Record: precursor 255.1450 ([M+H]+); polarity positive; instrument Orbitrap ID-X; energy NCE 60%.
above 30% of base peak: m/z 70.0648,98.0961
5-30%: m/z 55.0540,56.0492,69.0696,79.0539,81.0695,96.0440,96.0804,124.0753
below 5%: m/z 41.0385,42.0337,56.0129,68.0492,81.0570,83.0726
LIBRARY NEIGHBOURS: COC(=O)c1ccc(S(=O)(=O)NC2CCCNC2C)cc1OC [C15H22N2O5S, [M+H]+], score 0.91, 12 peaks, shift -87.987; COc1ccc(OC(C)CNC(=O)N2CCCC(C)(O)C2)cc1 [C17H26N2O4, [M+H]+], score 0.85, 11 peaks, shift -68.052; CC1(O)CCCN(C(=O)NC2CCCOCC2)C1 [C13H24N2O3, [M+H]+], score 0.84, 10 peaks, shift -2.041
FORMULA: C11H18N4O3
RDBE: 5
SMILES: Cc1nc(CNC(=O)N2CCCC(C)(O)C2)no1
